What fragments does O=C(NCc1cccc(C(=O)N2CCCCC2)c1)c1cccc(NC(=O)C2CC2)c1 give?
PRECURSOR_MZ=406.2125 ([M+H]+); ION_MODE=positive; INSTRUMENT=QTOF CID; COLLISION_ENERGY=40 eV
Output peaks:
intense: [253.098 [C15H13N2O2+]]
moderate: [69.034 [C4H5O+], 119.050 [C8H7O+], 120.047, 188.071 [C11H10NO2+], 235.087 [C15H11N2O+], 321.124 [C19H17N2O3+], 338.186 [C20H24N3O2+]]
faint: [91.054 [C7H7+], 202.123 [C13H16NO+], 305.129 [C19H17N2O2+]]
